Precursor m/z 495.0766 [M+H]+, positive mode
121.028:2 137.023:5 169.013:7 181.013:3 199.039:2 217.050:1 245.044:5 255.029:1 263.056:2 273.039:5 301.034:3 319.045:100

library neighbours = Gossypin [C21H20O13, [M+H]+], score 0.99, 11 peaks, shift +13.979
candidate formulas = C13H19ClF3N6O7P (0.0 ppm), C28H24Cl2S2 (-0.7 ppm), C21H18O14 (-0.7 ppm); 292 CHNOPSFCl formulas within 5 ppm
formula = C21H18O14
fragments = 319.045 C15H11O8+, 301.034 C15H9O7+, 273.039 C14H9O6+
class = Flavonoids
smiles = O=C(O)C1OC(Oc2c(O)cc(O)c3c(=O)c(O)c(-c4ccc(O)c(O)c4)oc23)C(O)C(O)C1O
name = Hibifolin
instrument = Orbitrap ID-X
collision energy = NCE 60%
